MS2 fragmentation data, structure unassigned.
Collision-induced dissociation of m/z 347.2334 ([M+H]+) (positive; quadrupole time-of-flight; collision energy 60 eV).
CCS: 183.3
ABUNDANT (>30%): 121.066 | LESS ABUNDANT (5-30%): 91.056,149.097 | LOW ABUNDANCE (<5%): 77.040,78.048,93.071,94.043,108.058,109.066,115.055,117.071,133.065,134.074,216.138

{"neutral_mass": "346.2256", "formula": "C20H30N2O3", "rdbe": "7", "smiles": "COc1ccc(C(C)CN2CCCC(C(=O)N3CCOCC3)C2)cc1"}
